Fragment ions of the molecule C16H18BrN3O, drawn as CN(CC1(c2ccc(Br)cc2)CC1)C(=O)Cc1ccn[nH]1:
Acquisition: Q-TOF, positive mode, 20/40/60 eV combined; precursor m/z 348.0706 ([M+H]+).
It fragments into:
mz,intensity
348.0709,67
240.0391,65
208.9969,47
180.9658,100
140.0826,67
130.0784,82
129.0707,61
102.0474,47
